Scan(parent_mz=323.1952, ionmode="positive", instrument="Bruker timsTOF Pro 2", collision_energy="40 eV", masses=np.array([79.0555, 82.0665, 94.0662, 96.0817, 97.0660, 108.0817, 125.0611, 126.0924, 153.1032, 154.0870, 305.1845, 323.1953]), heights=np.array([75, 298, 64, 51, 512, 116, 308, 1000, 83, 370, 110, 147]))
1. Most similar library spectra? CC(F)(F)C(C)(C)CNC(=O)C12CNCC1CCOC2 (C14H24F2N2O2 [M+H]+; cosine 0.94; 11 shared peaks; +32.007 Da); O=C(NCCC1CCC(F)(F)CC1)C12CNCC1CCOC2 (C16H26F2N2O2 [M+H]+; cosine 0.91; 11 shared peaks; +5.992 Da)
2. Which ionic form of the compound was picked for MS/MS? [M+H]+
3. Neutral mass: 322.1868
4. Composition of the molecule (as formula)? C15H25F3N2O2
5. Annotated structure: C1NCC2(C(=O)NCC(CC)(CC)C(F)(F)F)COCCC12
6. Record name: rac-(3aR,7aR)-N-[2-ethyl-2-(trifluoromethyl)butyl]-octahydropyrano[3,4-c]pyrrole-3a-carboxamide
